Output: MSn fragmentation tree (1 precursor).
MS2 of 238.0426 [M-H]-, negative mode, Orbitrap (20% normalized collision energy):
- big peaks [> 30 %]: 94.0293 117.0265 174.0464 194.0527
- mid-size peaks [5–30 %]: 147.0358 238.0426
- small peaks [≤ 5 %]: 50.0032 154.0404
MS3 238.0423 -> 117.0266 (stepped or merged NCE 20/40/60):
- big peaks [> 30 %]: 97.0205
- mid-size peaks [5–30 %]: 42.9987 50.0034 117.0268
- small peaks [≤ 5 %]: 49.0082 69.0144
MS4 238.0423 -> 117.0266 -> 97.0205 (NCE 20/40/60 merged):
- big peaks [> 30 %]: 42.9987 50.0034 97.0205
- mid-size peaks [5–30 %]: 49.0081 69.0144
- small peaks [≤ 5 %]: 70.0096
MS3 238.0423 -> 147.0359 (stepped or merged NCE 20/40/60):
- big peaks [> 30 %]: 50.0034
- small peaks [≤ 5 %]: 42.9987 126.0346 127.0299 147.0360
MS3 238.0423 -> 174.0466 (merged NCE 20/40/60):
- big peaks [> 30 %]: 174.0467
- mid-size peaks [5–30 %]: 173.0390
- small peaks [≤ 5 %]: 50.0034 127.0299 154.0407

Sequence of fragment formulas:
C10H6F2N3O2- -(C6H3NO2)-> C4H3F2N2- -(FH)-> C4H2FN2-
C10H6F2N3O2- -(CHFO2)-> C9H5FN3-
Provide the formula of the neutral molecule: C10H7F2N3O2
SMILES: O=C(O)c1cnn(-c2ccncc2)c1C(F)F
